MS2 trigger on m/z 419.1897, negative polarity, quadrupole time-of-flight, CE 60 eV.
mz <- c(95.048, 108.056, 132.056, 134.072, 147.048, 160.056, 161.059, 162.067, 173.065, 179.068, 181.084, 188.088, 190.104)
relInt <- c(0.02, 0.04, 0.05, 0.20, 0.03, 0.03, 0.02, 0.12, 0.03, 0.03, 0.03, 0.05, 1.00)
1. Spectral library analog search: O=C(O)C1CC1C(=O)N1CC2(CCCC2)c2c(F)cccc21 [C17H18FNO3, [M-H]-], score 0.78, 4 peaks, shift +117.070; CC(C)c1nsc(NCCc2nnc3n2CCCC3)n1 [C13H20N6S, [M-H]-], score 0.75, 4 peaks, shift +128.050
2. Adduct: [M+HCOO]-
3. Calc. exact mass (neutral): 374.1918
4. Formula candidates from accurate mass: C20H24F2N4O (-0.9 ppm), C18H30O8 (-6.9 ppm), C17H28ClFN4O2 (+8.1 ppm), C19H34O3S2 (-9.2 ppm); 65 CHNOPSFCl formulas within 10 ppm
5. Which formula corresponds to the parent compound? C20H24F2N4O
6. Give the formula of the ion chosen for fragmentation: C21H25F2N4O3-
7. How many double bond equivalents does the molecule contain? 10
8. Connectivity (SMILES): c1(C2(CNC(=O)C3CCc4nnc(C)n4C3)CCCC2)cccc(F)c1F
